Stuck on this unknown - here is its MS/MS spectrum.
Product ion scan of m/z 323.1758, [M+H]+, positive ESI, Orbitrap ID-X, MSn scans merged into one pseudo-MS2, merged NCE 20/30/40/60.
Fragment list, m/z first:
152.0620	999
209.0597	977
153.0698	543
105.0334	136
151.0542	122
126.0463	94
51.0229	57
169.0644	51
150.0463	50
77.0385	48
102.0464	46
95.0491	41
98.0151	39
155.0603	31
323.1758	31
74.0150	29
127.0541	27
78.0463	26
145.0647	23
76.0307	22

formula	C20H22N2O2
groups	amide; ketone; tertiary amine; benzene ring; piperazine
smiles	CCN1CCN(C(=O)c2ccccc2C(=O)c2ccccc2)CC1
